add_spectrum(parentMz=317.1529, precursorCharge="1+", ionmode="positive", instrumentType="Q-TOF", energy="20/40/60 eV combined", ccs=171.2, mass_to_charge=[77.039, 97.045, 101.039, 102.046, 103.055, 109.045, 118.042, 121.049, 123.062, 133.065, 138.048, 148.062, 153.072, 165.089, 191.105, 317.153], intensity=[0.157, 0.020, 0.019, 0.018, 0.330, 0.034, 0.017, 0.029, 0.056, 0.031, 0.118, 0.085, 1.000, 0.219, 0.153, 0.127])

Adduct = [M+H]+
Neutral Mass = 316.1448
Formula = C15H17FN6O
Fragments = 153.072 C9H10FO+, 148.062 C6H6N5+, 133.065 C9H9O+, 123.062 C8H8F+, 109.045 C7H6F+, 103.055 C8H7+, 77.039 C6H5+
Diagnostic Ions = 109.045 = fluorobenzyl; 77.039 = phenyl
Smiles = COc1cccc(F)c1C(C)Nc1nc(N)c2cnn(C)c2n1
